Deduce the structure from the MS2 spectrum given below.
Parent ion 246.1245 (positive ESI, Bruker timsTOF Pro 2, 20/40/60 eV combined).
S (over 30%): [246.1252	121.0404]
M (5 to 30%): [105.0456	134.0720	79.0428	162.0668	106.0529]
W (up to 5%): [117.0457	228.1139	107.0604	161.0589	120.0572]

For [M+H]+ the neutral molecule weighs 246.1245 - 1.0073 = 245.1172.
Note: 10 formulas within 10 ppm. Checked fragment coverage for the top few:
C10H16FN3O3 -1.4 ppm, 19%
C13H15N3O2 +3.3 ppm, 100%
C11H20NO3P -3.5 ppm, 27%
C8H16ClN7 +6.7 ppm, 58%
The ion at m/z 228.1139 discriminates the candidates: C13H15N3O2 gives C13H14N3O+, while C8H16ClN7 offers no subformula.
Record: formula C13H15N3O2; mass accuracy +3.3 ppm; RDBE 8; chosen by fragment support.
Annotated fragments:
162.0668 C8H8N3O+, loss of C5H8O
134.0720 C7H8N3+, loss of C6H8O2
121.0404 C6H5N2O+, loss of C7H11NO
105.0456 C6H5N2+, loss of C7H11NO2
79.0428 C5H5N+, loss of C8H11N2O2
Bond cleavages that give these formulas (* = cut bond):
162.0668 *Cc1nc(-c2ccncc2)no1
79.0428 *c1ccncc1
So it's OC1(Cc2nc(-c3ccncc3)no2)CCCC1, which fits C13H15N3O2.
